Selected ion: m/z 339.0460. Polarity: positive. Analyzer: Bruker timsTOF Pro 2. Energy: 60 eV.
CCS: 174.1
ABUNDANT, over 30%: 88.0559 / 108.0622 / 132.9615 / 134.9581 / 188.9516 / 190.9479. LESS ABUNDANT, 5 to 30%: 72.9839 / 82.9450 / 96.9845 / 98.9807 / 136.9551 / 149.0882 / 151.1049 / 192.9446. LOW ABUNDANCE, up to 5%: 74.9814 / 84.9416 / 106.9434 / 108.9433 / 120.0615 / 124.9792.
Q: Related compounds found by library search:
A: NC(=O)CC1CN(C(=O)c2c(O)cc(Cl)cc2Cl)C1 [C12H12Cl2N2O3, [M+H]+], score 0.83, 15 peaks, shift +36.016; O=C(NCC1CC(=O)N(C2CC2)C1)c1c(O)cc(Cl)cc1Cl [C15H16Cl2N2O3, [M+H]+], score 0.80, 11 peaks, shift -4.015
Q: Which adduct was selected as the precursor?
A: [M+H]+
Q: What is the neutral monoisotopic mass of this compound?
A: 338.0400
Q: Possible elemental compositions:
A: C13H17F2O2PS2 (+3.4 ppm), C13H14Cl2F2N2O2 (-3.9 ppm), C8H19ClN2O6S2 (+4.2 ppm), C17H16ClFS2 (+6.3 ppm); 125 CHNOPSFCl formulas within 10 ppm
Q: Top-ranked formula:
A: C13H14Cl2F2N2O2
Q: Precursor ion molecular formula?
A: C13H15Cl2F2N2O2+
Q: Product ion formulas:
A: 188.9516 C7H3Cl2O2+; 108.0622 C4H8F2N+; 88.0559 C4H7FN+
Q: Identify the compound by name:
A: 3,5-dichloro-2-[4-(2,2-difluoroethyl)piperazine-1-carbonyl]phenol
Q: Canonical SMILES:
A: C1CN(CC(F)F)CCN1C(=O)c1c(O)cc(Cl)cc1Cl
